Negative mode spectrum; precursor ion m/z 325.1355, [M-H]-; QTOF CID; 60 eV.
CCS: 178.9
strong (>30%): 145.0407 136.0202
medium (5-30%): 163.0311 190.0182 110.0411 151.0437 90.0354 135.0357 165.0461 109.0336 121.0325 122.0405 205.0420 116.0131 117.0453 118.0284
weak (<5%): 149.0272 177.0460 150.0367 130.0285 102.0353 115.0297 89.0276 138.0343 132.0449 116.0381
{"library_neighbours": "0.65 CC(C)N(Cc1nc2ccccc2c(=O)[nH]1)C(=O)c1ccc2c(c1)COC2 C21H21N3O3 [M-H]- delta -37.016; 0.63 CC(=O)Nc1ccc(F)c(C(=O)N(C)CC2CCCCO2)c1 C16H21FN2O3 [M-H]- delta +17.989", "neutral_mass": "326.1431", "candidate_formulas": "C19H19FN2O2 (-0.9 ppm), C12H16F2N8O (+3.9 ppm), C11H26N4O3S2 (-5.7 ppm), C17H24FO3P (-5.9 ppm), C13H26O7S (+8.7 ppm); 43 CHNOPSFCl formulas within 10 ppm", "formula": "C19H19FN2O2", "groups": "amide; benzene ring; aryl fluoride", "smiles": "CC(=O)Nc1ccc(F)c(C(=O)N2CC(Cc3ccccc3)C2)c1", "name": "N-[3-(3-benzylazetidine-1-carbonyl)-4-fluorophenyl]acetamide"}
